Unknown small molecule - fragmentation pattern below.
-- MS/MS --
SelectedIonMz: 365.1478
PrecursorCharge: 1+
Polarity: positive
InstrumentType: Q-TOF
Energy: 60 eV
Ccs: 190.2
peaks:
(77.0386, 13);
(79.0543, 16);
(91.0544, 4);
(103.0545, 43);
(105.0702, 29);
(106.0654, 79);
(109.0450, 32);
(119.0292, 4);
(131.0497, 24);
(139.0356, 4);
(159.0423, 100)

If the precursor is [M+H]+, then M = 365.1478 - 1.0073 = 364.1405 Da.
Accurate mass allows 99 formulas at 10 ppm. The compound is C19H19F3N2O2 (+1.8 ppm, 10 rings plus double bonds).
So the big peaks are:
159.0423 C8H6F3+, loss of C11H14N2O2
109.0450 C7H6F+, loss of C12H14F2N2O2
106.0654 C7H8N+, loss of C12H12F3NO2
105.0702 C8H9+, loss of C11H11F3N2O2
103.0545 C8H7+, loss of C11H13F3N2O2
Substructure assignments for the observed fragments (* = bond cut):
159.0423 *Cc1ccc(C(F)(F)F)cc1
105.0702 *CC(*)c1ccccc1
103.0545 *CC(*)c1ccccc1
Annotation: c1cc(C(F)(F)F)ccc1CNC(=O)CC(NC(C)=O)c1ccccc1, C19H19F3N2O2
